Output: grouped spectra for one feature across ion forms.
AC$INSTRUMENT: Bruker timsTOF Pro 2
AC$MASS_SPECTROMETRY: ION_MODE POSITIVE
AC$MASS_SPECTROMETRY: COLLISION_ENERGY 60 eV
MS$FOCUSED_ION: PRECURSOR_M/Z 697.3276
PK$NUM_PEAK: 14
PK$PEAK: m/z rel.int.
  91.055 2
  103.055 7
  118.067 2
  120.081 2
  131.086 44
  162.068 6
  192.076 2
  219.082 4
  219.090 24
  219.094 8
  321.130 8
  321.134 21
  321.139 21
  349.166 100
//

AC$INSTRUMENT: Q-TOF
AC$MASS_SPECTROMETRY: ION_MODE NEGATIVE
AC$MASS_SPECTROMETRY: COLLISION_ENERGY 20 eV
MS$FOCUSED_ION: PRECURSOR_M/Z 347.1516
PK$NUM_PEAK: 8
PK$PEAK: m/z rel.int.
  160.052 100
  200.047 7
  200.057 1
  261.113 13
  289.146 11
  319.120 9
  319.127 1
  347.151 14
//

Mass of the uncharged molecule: 348.1602 from 697.3276 as [2M+H]+, 348.1589 from 347.1516 as [M-H]-.
formula: C20H20N4O2
fragments: from the [M-H]- precursor, 319.120 C18H15N4O2-, 289.146 C18H17N4-, 261.113 C16H13N4-, 200.047 C10H6N3O2-, 160.052 C8H6N3O-
smiles: O=C(COc1cccc(-n2cncn2)c1)NC1(c2ccccc2)CCC1
